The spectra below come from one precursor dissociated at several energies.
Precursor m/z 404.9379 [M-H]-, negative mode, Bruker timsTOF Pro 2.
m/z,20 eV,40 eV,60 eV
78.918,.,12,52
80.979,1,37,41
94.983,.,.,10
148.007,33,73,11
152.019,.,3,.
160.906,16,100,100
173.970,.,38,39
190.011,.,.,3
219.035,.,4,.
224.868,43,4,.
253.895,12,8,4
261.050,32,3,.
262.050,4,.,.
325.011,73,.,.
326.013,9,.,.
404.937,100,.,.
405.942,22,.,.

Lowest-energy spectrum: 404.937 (C13H11BrFN2O3S2-) on top. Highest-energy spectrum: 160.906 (C4H2BrS-) on top.
Peak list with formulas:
325.011 C13H10FN2O3S2-; 253.895 C5H5BrNO2S2-; 224.868 C4H2BrO2S2-; 160.906 C4H2BrS-; 80.979 C4HS-; 78.918 Br-
What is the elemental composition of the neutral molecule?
C13H12BrFN2O3S2
Structural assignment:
CN(CC(=O)Nc1cccc(F)c1)S(=O)(=O)c1ccc(Br)s1
Structure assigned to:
N-(3-fluorophenyl)-2-(N-methyl-5-bromothiophene-2-sulfonamido)acetamide
